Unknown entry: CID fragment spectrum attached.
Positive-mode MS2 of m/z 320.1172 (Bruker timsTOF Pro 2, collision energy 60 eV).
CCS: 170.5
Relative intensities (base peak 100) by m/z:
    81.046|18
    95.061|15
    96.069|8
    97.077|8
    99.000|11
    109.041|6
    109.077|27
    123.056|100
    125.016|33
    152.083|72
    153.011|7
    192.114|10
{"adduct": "[M+H]+", "fragments": "152.083 C7H10N3O+; 125.016 C7H6Cl+; 123.056 C6H7N2O+", "formula": "C16H18ClN3O2", "rdbe": "9", "smiles": "Cc1cc(C(=O)N2CCC(Oc3cccc(Cl)c3)C2)n(C)n1"}
